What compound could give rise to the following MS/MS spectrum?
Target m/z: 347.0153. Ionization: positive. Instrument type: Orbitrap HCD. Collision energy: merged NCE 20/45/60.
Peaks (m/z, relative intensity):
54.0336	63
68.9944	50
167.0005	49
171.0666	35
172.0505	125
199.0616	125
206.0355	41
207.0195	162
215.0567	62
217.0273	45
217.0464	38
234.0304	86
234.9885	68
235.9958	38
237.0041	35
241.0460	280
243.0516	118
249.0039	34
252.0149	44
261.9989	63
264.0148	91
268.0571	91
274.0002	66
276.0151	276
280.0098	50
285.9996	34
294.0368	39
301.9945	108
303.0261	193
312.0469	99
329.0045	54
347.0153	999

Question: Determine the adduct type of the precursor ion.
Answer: [M+H]+
Question: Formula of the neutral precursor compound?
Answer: C12H6ClF3N4O3
Question: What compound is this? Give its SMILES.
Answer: O=C(O)c1cnn(-c2nc3cc(OC(F)(F)F)c(Cl)cc3[nH]2)c1
